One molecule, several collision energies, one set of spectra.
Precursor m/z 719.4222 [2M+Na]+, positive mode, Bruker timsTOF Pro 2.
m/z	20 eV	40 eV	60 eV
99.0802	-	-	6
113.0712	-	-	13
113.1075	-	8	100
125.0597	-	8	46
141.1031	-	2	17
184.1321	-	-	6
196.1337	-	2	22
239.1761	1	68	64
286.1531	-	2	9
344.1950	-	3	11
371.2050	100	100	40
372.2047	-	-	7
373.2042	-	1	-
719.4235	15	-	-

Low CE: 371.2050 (C18H28N4NaO3+) most intense. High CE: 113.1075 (C6H13N2+) most intense.
1. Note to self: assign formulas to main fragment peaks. 371.2050 C18H28N4NaO3+; 239.1761 C13H23N2O2+; 196.1337 C11H18NO2+; 141.1031 C7H13N2O+; 125.0597 C7H9O2+; 113.1075 C6H13N2+
2. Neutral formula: C18H28N4O3
3. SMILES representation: C1CCC(C(=O)N2CCCN(Cc3noc(C4CC4)n3)CC2)C(C)O1
